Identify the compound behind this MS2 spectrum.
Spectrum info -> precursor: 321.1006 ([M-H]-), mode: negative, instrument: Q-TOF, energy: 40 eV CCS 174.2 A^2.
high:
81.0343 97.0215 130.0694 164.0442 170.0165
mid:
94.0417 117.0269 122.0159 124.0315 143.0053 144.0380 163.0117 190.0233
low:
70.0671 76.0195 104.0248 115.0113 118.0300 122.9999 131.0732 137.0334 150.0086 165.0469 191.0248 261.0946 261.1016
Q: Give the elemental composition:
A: C12H17F3N4OS
Q: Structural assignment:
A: CC1(C)CN(C(=O)Nc2cnn(CC(F)(F)F)c2)CCS1
